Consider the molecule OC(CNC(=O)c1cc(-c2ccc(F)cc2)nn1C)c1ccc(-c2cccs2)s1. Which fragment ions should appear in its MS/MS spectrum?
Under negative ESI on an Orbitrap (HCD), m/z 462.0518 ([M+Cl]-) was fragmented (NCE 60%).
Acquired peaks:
54.0344	81
56.9799	88
84.0084	999
164.9830	198
175.0668	78
